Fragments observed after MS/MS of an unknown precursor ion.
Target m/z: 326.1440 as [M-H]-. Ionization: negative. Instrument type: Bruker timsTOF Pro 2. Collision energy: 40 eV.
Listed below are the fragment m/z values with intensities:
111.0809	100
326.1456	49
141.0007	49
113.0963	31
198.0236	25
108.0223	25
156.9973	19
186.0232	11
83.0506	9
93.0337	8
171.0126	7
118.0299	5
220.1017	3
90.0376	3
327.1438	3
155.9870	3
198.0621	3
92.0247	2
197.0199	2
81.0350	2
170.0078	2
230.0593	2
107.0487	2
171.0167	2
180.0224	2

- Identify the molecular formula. C16H25NO4S
- Please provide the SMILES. COc1ccccc1S(=O)(=O)NCCOC1CCCCCC1
